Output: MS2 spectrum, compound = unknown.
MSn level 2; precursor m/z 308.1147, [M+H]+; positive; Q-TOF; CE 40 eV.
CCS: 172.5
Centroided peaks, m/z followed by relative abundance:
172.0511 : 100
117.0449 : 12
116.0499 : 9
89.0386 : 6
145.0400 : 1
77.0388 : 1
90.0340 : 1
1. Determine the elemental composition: C16H13N5O2
2. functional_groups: amide, benzene ring, pyridine
3. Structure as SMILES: O=C(c1cnn(-c2ccccc2)n1)N1CCOc2ncccc21
